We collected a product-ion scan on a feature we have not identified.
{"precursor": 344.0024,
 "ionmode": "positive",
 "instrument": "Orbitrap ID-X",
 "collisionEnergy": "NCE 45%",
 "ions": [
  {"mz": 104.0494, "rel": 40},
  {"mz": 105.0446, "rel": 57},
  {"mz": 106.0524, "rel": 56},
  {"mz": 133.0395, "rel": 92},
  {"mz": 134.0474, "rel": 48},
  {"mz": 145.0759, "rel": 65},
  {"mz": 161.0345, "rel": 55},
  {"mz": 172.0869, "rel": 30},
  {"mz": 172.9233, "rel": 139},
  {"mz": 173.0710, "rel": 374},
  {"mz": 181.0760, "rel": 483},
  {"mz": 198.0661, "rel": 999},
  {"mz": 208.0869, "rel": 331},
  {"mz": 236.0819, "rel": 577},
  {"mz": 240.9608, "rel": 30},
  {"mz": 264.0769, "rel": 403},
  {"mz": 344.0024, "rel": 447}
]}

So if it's [M+H]+, the molecule itself is 344.0024 - 1.0073 = 342.9951 Da.
The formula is C15H10BrN3O2 (-1.5 ppm, RDBE 12).
Observed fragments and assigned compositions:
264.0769 C15H10N3O2+, loss of hydrogen bromide (BrH)
236.0819 C14H10N3O+, loss of CHBrO
198.0661 C11H8N3O+, loss of C4H3BrO
172.9233 C5H2BrO2+, loss of C10H9N3
Observed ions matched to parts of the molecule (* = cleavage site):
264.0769 *c1ccc(C(=O)Nc2cnc(-c3ccccc3)nc2)o1
198.0661 *C(=O)Nc1cnc(-c2ccccc2)nc1
172.9233 *C(=O)c1ccc(Br)o1
Note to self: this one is c1ccccc1-c1ncc(NC(=O)c2ccc(Br)o2)cn1, C15H10BrN3O2.
